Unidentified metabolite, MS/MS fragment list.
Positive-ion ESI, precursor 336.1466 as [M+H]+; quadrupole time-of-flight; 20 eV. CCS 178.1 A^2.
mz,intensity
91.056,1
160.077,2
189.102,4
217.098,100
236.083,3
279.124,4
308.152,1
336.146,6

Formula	C18H17N5O2
Smiles	N#Cc1cccnc1NCc1ccc(C(=O)N2CCNC(=O)C2)cc1
